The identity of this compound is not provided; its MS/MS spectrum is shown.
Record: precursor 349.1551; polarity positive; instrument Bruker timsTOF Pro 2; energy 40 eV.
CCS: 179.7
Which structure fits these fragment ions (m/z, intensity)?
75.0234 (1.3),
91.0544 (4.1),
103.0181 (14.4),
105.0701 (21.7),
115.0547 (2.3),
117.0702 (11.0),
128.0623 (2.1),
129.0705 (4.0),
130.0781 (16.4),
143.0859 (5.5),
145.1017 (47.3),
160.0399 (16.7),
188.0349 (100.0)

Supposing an [M+H]+ ion, M works out to 349.1551 - 1.0073 = 348.1478 Da.
Within 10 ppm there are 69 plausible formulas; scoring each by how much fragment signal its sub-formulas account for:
C14H20N8OS -0.7 ppm, 93%
C12H22FN6O3P +0.9 ppm, 100%
C21H20N2O3 +1.2 ppm, 100%
C18H21FN2O4 -2.0 ppm, 100%
Rather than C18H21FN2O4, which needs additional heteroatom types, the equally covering C21H20N2O3 is selected (+1.2 ppm, RDBE 13).
Subformula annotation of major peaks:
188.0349 C10H6NO3+, loss of C11H15N
160.0399 C9H6NO2+, loss of C12H15NO
145.1017 C11H13+, loss of C10H8N2O3
130.0781 C10H10+, loss of C11H11N2O3
117.0702 C9H9+, loss of C12H12N2O3
105.0701 C8H9+, loss of C13H12N2O3
103.0181 C7H3O+, loss of C14H18N2O2
The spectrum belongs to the C21H20N2O3 compound Cc1ccc(C2CCCN2C(=O)c2ccc3c(c2)C(=O)N(C)C3=O)cc1.
